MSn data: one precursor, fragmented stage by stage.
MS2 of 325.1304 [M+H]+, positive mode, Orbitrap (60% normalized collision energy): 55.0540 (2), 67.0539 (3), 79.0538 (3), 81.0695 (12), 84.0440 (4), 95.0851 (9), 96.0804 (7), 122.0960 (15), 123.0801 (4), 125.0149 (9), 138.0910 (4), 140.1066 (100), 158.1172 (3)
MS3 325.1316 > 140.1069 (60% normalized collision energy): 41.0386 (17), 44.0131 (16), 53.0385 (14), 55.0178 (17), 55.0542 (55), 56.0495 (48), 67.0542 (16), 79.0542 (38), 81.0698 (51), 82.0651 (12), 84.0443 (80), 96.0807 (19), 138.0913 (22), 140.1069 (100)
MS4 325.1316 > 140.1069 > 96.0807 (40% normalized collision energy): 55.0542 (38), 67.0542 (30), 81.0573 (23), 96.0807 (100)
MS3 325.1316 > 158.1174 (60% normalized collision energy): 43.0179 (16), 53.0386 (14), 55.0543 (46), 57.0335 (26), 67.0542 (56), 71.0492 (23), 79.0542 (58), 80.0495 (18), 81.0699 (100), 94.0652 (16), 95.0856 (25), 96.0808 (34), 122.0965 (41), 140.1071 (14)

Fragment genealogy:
C16H22ClN2O3+ -(C8H8ClNO2)-> C8H14NO+ -(C2H4O)-> C6H10N+
C16H22ClN2O3+ -(C8H6ClNO)-> C8H16NO2+
What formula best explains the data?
C16H21ClN2O3
Structure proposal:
c1(Cl)cccc(CNC(=O)N2CCCCC2CCC(=O)O)c1
